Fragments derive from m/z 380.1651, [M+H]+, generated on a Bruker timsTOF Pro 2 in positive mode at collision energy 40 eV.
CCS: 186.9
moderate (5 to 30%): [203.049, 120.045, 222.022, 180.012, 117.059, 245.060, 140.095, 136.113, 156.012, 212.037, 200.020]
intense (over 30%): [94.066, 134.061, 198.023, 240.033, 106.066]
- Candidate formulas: C17H23FN5O2P (+1.3 ppm), C18H25N3O4S (+3.3 ppm), C17H28Cl2FN3O (-4.0 ppm), C12H25ClF3N5O3 (-5.2 ppm); 85 CHNOPSFCl formulas within 10 ppm
- Best-fit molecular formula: C18H25N3O4S
- Exercise: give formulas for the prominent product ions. 222.022 C10H8NO3S+; 198.023 C8H8NO3S+; 180.012 C8H6NO2S+; 134.061 C8H8NO+; 120.045 C7H6NO+; 117.059 C8H7N+; 106.066 C7H8N+; 94.066 C6H8N+
- SMILES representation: CC(C)N(C(=O)CS(=O)(=O)Cc1nc(C(C)(C)C)no1)c1ccccc1
